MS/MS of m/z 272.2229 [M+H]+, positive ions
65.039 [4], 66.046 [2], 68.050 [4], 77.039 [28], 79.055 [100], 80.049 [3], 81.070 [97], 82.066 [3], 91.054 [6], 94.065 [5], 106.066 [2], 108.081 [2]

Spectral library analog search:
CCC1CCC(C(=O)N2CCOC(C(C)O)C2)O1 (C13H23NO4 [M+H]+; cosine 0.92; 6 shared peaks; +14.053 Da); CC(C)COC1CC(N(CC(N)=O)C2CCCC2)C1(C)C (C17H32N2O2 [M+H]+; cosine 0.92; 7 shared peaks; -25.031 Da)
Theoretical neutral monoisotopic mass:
271.2147
Formulas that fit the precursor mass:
C15H29NO3 (+3.2 ppm), C13H26FN5 (-5.9 ppm)
Which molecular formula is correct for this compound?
C15H29NO3
Product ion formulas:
94.065 C6H8N+, 91.054 C7H7+, 81.070 C6H9+, 79.055 C6H7+, 77.039 C6H5+
Predicted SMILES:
CC(C)COC1CC(NCC2(O)CCOC2)C1(C)C
Best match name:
3-({[2,2-dimethyl-3-(2-methylpropoxy)cyclobutyl]amino}methyl)oxolan-3-ol
Which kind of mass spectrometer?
Bruker timsTOF Pro 2
Which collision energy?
60 eV
Collision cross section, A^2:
167.6
